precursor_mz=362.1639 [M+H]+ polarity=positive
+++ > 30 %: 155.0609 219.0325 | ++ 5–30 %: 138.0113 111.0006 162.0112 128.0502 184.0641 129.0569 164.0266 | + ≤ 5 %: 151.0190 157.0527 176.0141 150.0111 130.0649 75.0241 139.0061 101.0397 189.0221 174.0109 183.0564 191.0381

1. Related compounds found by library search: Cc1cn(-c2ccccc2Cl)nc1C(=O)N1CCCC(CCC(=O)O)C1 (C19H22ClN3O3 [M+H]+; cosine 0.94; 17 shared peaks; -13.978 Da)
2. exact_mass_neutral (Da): 361.1557
3. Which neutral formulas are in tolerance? C19H24ClN3O2 (+2.5 ppm), C15H30Cl2FNO3 (-5.7 ppm), C13H23N5O7 (-8.7 ppm); 68 CHNOPSFCl formulas within 10 ppm
4. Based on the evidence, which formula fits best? C19H24ClN3O2
5. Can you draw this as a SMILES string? CCOCC1CCCN(C(=O)c2nn(-c3ccccc3Cl)cc2C)C1
6. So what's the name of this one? 1-[1-(2-chlorophenyl)-4-methyl-1H-pyrazole-3-carbonyl]-3-(ethoxymethyl)piperidine
7. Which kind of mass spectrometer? Bruker timsTOF Pro 2
8. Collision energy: 60 eV
9. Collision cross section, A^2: 185.1
